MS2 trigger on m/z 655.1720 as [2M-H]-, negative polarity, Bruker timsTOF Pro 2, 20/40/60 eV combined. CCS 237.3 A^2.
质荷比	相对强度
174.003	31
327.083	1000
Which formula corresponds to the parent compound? C14H17FN2O4S. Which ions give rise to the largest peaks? 174.003 C6H5FNO2S-. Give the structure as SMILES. NS(=O)(=O)c1ccc(F)c(C(=O)N2CCCC23CCOC3)c1. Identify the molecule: 4-fluoro-3-{7-oxa-1-azaspiro[4.4]nonane-1-carbonyl}benzene-1-sulfonamide.
